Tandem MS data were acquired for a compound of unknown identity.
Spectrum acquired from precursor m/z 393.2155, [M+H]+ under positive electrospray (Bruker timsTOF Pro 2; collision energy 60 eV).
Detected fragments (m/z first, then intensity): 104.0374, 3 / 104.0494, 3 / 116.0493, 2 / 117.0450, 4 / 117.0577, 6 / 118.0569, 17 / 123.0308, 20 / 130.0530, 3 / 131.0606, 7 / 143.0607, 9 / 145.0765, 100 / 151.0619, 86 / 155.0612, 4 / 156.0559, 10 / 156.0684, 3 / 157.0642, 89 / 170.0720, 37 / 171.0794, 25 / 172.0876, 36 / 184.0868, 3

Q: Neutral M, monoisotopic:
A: 392.2073
Q: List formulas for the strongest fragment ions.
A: 170.0720 C10H8N3+; 151.0619 C6H7N4O+; 145.0765 C9H9N2+
Q: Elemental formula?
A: C20H24N8O
Q: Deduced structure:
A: CC1(C)Cc2c(cnn2-c2ccncc2)CN(C(=O)c2nc3n(n2)CCCN3)C1
